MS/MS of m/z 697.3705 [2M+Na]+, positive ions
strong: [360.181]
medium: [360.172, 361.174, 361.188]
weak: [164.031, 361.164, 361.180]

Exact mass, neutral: 337.1903. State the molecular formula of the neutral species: C19H23N5O. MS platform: Bruker timsTOF Pro 2. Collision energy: 20 eV. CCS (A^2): 252.8.
